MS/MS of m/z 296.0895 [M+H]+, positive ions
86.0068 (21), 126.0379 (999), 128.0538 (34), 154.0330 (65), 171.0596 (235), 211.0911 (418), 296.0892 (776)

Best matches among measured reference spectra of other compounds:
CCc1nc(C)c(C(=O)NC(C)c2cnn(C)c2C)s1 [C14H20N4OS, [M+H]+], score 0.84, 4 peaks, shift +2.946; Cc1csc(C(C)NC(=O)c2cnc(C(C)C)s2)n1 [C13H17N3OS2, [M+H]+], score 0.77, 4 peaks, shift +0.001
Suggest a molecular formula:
C13H17N3OS2
Inferred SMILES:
CC(C)c1ncc(C(=O)NC(C)(C)c2nccs2)s1
Instrument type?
Bruker timsTOF Pro 2
CE:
20 eV
Collision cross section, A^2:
172.1
